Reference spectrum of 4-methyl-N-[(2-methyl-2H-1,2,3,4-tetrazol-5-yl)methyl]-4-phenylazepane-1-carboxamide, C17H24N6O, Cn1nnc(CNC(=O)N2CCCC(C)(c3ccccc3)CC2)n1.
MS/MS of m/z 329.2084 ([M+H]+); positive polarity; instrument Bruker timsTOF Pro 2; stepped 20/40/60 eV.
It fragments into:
major (over 30%)	216.139, 105.070
moderate (5 to 30%)	91.055, 329.209, 131.086, 117.070, 145.102
minor (up to 5%)	171.117, 105.034, 129.070, 174.128, 103.055
CCS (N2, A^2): 171.8
